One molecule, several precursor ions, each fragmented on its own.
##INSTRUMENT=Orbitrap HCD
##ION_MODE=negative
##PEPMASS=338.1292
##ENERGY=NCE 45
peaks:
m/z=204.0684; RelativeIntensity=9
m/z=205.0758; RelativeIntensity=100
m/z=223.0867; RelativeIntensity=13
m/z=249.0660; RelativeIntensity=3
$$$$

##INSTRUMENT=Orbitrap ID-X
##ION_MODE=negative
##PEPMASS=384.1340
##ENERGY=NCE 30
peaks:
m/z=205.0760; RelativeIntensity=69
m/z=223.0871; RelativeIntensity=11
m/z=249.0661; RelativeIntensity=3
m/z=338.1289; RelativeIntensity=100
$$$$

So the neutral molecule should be 339.1365 from 338.1292 as [M-H]-; 339.1358 from 384.1340 as [M+HCOO]-.
1. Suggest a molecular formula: C22H17N3O
2. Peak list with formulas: from the [M-H]- precursor, 205.0758 C14H9N2-; 204.0684 C14H8N2-
3. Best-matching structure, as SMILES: Cc1cccc(NC(=O)c2cc(-c3ccncc3)nc3ccccc23)c1
